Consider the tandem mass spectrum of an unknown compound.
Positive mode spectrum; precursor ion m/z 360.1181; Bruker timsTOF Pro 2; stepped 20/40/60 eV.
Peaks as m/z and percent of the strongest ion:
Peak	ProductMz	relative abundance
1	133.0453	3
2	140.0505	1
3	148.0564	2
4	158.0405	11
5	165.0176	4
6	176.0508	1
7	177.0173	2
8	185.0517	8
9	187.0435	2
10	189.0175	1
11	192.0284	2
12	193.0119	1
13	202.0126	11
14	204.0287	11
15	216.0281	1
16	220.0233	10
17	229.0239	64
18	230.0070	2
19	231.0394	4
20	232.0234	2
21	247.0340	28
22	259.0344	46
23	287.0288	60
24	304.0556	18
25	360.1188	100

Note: [M+H]+ assumed; M = 360.1181 - 1.0073 = 359.1108 Da.
Accurate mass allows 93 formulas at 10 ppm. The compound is C18H18FN3O2S (+1.2 ppm, 11 rings plus double bonds).
Peak-by-peak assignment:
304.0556 C14H11FN3O2S+, loss of butene (C4H8)
287.0288 C14H8FN2O2S+, loss of C4H11N
259.0344 C13H8FN2OS+, loss of C5H11NO
247.0340 C12H8FN2OS+, loss of C6H11NO
229.0239 C12H6FN2S+, loss of C6H13NO2
Substructures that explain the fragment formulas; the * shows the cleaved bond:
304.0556 *NC(=O)COc1ncnc2scc(-c3ccc(F)cc3)c12
287.0288 *C(=O)COc1ncnc2scc(-c3ccc(F)cc3)c12
259.0344 *COc1ncnc2scc(-c3ccc(F)cc3)c12
247.0340 *Oc1ncnc2scc(-c3ccc(F)cc3)c12
Correct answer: O(CC(=O)NC(C)(C)C)c1ncnc2scc(-c3ccc(F)cc3)c12 with formula C18H18FN3O2S
